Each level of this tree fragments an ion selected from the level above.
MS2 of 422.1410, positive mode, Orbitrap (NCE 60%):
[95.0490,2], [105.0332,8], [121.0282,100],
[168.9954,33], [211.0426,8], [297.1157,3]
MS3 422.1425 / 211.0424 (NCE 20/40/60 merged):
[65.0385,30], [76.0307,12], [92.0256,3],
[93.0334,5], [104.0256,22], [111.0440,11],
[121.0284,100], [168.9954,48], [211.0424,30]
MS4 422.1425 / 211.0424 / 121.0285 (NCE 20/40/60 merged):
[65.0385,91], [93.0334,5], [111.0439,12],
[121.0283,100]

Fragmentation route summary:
C24H24NO4S+, minus C14H13NO gives C10H11O3S+
{"adduct": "[M+H]+", "formula": "C24H23NO4S", "smiles": "c1cc(S(=O)(=O)C(C)C)ccc1C(=O)Nc1ccc(C)cc1C(=O)c1ccccc1"}
